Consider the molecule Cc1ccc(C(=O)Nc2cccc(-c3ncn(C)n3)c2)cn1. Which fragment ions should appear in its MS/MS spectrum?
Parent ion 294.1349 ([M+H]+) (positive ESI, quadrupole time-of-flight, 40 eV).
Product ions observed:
mz[120.045]=1.00 <C7H6NO+>
mz[92.050]=0.96 <C6H6N+>
mz[294.134]=0.09 <C16H16N5O+>
mz[175.098]=0.08 <C9H11N4+>
mz[94.066]=0.08 <C6H8N+>
mz[158.072]=0.07 <C9H8N3+>
mz[201.078]=0.06 <C10H9N4O+>
mz[65.039]=0.04
mz[276.123]=0.03 <C16H14N5+>
